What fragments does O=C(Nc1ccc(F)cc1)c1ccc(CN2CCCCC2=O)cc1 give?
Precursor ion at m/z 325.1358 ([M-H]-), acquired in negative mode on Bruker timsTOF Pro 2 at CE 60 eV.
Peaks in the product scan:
|m/e|RelativeIntensity|Annotation|
|---|---|---|
|98.0617|999|C5H8NO-|
|136.0207|139|C7H3FNO-|
|96.0460|96|C5H6NO-|
|116.0147|62|C7H2NO-|
|227.0763|44|C14H10FNO-|
